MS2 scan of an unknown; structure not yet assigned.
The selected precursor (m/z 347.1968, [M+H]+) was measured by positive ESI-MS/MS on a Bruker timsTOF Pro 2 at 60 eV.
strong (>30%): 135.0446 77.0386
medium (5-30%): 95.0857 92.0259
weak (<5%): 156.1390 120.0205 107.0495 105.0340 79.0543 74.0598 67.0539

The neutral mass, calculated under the [M+H]+ assumption, is 347.1968 - 1.0073 = 346.1895 Da.
A 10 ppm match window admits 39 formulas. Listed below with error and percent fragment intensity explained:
C19H26N2O4 +0.8 ppm, 100%
C13H27N6O3P +3.7 ppm, 100%
C15H22N8O2 +8.5 ppm, 100%
C19H26N2O4 and C15H22N8O2 tie on the fragments. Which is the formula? C19H26N2O4 (+0.8 ppm, RDBE 8).
Subformula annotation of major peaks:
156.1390 C9H18NO+, loss of C10H9NO3
135.0446 C8H7O2+, loss of C11H20N2O2; methylenedioxybenzyl or methoxybenzoyl
95.0857 C7H11+, loss of C12H16N2O4
92.0259 C6H4O+, loss of C13H23N2O3
79.0543 C6H7+, loss of C13H20N2O4
77.0386 C6H5+, loss of C13H22N2O4; phenyl
Annotation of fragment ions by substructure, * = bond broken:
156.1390 *N1CCOC2(CCCCC2)C1
135.0446 *C(=O)c1ccccc1OC
95.0857 *CC1(*)CCCCC1
92.0259 *Oc1ccccc1*
Annotated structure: 2-methoxy-N-(2-{1-oxa-4-azaspiro[5.5]undecan-4-yl}-2-oxoethyl)benzamide (C19H26N2O4), COc1ccccc1C(=O)NCC(=O)N1CCOC2(CCCCC2)C1
